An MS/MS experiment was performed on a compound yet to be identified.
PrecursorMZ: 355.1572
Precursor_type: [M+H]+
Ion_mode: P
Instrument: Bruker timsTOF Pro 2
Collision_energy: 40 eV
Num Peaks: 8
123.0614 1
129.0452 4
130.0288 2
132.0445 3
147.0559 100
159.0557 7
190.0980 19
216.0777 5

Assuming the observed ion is [M+H]+, M is 355.1572 - 1.0073 = 354.1499 Da.
10 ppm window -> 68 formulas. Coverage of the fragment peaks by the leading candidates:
C12H19FN10S +0.1 ppm, 100%
C16H20F2N4O3 -1.2 ppm, 100%
C19H19FN4O2 +2.0 ppm, 100%
C11H18N10O4 -3.7 ppm, 100%
Equally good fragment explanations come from C19H19FN4O2 and C11H18N10O4. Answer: C19H19FN4O2, with +2.0 ppm error and RDBE 12.
So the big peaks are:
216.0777 C11H10N3O2+, loss of C8H10FN
190.0980 C10H12N3O+, loss of C9H8FNO
159.0557 C9H7N2O+, loss of C10H13FN2O
129.0452 C8H5N2+, loss of C11H15FN2O2
Result: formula C19H19FN4O2, SMILES C(Cc1ccc(F)cc1)NC(=O)N(C)Cc1nc2ccccc2c(=O)[nH]1
